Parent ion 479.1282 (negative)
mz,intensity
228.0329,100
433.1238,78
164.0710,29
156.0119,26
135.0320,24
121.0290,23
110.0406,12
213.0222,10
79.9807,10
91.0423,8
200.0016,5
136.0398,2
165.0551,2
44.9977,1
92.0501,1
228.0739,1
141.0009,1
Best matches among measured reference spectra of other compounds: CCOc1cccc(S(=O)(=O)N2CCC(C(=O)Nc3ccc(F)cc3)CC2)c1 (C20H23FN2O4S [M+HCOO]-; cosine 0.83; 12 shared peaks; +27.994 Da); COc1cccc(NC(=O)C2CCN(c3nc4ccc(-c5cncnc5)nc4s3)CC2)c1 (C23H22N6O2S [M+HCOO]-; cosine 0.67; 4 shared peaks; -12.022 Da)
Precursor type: [M+HCOO]-
Elemental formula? C21H23FN2O5S
RDBE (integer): 11
Resolved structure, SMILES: CCOC(=O)c1cccc(S(=O)(=O)N2CCC(C(=O)Nc3ccc(F)cc3)CC2)c1
Instrument: Orbitrap ID-X
Energy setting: merged NCE 15/20/60
